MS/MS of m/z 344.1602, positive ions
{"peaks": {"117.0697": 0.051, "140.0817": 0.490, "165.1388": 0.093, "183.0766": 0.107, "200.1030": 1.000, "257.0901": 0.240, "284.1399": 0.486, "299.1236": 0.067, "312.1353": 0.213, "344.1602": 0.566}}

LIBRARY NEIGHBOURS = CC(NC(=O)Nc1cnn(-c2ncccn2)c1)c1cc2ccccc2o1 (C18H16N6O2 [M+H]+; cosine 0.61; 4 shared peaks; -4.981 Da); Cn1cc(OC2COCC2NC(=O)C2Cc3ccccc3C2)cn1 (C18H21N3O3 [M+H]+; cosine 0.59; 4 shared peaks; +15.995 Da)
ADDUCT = [M+H]+
FORMULA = C18H21N3O4
FRAGMENTS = 312.1353 C17H18N3O3+; 284.1399 C16H18N3O2+; 200.1030 C8H14N3O3+; 183.0766 C8H11N2O3+; 140.0817 C6H10N3O+; 117.0697 C9H9+
RDBE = 10
GROUPS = ester, amide, methoxy, benzene ring, pyrazole
SMILES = COC(=O)C(Cc1c[nH]n(C)c1=O)NC(=O)C1Cc2ccccc2C1
INSTRUMENT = Orbitrap ID-X
COLLISION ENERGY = 20% (normalized)
